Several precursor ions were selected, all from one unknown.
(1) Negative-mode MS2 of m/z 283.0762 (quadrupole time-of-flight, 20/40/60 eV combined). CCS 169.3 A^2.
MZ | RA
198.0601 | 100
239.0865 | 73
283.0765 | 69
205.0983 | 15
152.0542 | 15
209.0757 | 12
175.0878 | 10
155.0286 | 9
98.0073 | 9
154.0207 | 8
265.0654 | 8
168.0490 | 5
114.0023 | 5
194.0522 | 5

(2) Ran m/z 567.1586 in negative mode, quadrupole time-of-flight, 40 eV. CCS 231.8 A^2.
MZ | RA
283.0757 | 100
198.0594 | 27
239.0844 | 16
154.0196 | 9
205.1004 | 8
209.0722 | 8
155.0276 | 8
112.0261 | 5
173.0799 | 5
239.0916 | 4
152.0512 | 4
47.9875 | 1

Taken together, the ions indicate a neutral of 284.0835 from 283.0762 as [M-H]-; 284.0829 from 567.1586 as [2M-H]-.
Which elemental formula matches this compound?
C12H16N2O4S
What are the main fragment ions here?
from the [M-H]- precursor, 239.0865 C11H15N2O2S-, 209.0757 C10H13N2OS-, 155.0286 C6H7N2OS-, 154.0207 C6H6N2OS-, 98.0073 C4H4NS-
Write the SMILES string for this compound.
Cc1nc(C(=O)N(CC(=O)O)C2CCOCC2)cs1
Structure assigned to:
2-[1-(2-methyl-1,3-thiazol-4-yl)-N-(oxan-4-yl)formamido]acetic acid
